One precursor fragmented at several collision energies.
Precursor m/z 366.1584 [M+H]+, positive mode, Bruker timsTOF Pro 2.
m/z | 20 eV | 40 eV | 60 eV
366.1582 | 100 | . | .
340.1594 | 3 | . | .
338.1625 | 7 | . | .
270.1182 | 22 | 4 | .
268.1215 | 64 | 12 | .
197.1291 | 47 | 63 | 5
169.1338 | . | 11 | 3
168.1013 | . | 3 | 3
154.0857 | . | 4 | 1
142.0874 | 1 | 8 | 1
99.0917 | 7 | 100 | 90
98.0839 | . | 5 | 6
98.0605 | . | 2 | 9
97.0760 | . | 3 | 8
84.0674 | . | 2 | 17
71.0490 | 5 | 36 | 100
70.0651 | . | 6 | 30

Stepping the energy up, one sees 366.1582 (C18H25ClN3O3+) lose its lead to 71.0490 (C4H7O+).
1. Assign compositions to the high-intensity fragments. 268.1215 C13H19ClN3O+; 197.1291 C10H17N2O2+; 169.1338 C9H17N2O+; 99.0917 C5H11N2+; 84.0674 C4H8N2+; 71.0490 C4H7O+; 70.0651 C4H8N+
2. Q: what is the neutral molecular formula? C18H24ClN3O3
3. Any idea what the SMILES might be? N1(CC(=O)Nc2cc(Cl)ccc2C)CCN(C(=O)C2CCCO2)CC1
